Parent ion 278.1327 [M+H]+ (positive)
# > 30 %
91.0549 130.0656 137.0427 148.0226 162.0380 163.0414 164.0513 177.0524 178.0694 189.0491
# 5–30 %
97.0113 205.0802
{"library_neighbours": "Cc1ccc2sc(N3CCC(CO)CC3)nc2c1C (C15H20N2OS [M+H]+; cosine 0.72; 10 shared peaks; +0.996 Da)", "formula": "C14H19N3OS", "fragments": "205.0802 C11H13N2S+, 189.0491 C10H9N2S+, 162.0380 C9H8NS+, 148.0226 C8H6NS+", "smiles": "C1C(CN)OCCN1c1nc2c(C)cc(C)cc2s1", "name": "1-[4-(4,6-dimethyl-1,3-benzothiazol-2-yl)morpholin-2-yl]methanamine", "instrument": "Bruker timsTOF Pro 2", "collision_energy": "60 eV", "ccs": "160.7"}
